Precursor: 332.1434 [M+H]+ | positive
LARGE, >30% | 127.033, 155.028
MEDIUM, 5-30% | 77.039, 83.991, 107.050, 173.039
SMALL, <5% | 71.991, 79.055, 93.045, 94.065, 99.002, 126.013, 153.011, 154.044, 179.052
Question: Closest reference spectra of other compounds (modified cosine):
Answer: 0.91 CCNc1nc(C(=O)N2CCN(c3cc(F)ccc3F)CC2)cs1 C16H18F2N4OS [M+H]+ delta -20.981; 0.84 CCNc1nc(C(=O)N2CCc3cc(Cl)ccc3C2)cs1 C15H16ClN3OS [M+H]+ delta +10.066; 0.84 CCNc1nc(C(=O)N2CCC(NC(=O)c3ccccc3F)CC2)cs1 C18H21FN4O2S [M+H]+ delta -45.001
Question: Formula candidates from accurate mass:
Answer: C17H21N3O2S (+2.0 ppm), C12H22ClN7S (+4.6 ppm), C14H19F2N3O4 (+5.3 ppm), C11H24Cl2FN5O (+5.8 ppm); 53 CHNOPSFCl formulas within 10 ppm
Question: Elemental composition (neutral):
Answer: C17H21N3O2S
Question: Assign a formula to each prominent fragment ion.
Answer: 155.028 C6H7N2OS+, 127.033 C5H7N2S+, 83.991 C3H2NS+
Question: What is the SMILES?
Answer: CCNc1nc(C(=O)N2Cc3ccccc3OC(C)(C)C2)cs1
Question: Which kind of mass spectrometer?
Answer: Bruker timsTOF Pro 2
Question: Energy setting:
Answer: 60 eV
Question: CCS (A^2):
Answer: 179.5
